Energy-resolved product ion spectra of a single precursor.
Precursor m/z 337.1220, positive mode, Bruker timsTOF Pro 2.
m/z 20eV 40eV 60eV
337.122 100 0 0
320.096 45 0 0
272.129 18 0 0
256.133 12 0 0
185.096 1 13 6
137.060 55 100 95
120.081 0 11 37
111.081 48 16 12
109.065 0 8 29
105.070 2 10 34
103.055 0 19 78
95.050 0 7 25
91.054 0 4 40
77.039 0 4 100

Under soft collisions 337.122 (C16H21N2O4S+) leads; under hard collisions 77.039 (C6H5+) leads.
1. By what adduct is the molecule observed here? [M+H]+
2. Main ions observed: 320.096 C16H18NO4S+; 256.133 C16H18NO2+; 137.060 C8H9O2+; 120.081 C8H10N+; 111.081 C7H11O+; 109.065 C7H9O+; 105.070 C8H9+; 103.055 C8H7+
3. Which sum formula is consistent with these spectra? C16H20N2O4S
4. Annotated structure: Cc1oc(C)c(C(=O)NCCc2ccc(S(N)(=O)=O)cc2)c1C
